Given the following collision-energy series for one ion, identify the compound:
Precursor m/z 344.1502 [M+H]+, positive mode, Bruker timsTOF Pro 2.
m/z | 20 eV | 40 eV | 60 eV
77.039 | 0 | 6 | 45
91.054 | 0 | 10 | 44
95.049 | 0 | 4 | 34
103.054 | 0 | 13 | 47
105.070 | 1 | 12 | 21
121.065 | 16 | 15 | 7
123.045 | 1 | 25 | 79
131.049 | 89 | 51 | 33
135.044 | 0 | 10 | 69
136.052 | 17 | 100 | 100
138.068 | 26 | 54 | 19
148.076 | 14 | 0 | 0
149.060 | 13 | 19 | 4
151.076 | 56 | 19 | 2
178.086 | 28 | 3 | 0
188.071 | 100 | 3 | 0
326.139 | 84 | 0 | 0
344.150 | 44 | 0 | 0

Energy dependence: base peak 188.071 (C11H10NO2+) at low CE -> 136.052 (C8H8O2+) at high CE.
Question: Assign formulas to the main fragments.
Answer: 326.139 C19H20NO4+; 188.071 C11H10NO2+; 178.086 C10H12NO2+; 151.076 C9H11O2+; 149.060 C9H9O2+; 148.076 C9H10NO+; 138.068 C8H10O2+; 136.052 C8H8O2+
Question: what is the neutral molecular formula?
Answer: C19H21NO5
Question: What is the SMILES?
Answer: COc1cc(C)ccc1OCC(=O)NCCc1ccc(C(=O)O)cc1
